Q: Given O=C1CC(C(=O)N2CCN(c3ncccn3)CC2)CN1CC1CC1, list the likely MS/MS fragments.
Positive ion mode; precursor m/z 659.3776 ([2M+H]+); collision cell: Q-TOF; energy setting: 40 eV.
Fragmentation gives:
165.1142 21
247.1203 266
276.1460 376
288.1460 51
301.1670 83
330.1935 999
Ion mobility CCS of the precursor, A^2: 253.8
